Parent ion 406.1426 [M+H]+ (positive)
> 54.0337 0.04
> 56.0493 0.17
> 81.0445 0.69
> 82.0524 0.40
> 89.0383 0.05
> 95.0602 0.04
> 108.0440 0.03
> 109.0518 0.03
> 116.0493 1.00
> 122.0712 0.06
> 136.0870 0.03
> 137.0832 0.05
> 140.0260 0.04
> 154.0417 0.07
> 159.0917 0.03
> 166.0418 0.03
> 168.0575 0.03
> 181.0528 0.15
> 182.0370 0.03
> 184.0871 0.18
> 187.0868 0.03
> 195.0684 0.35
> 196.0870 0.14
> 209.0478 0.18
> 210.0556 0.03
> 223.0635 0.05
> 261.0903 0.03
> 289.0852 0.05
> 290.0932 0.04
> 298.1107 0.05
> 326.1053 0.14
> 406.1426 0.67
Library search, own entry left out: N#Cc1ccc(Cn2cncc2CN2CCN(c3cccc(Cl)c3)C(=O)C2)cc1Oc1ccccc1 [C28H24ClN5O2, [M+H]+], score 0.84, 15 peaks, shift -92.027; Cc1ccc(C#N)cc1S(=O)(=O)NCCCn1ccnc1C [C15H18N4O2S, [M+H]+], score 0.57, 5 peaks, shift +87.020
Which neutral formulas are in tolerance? C22H28ClNS2 (+0.4 ppm), C14H21ClF5N5O (-0.4 ppm), C22H20ClN5O (-0.8 ppm), C25H18F3NO (+3.1 ppm), C12H29ClN5O4PS (-3.2 ppm); 73 CHNOPSFCl formulas within 5 ppm
Anyone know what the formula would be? C22H20ClN5O
Proposed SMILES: N#Cc1ccc(Cn2cncc2CN2CCN(c3cccc(Cl)c3)C(=O)C2)cc1
Instrument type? Orbitrap ID-X
Collision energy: merged NCE 20/30/45/60
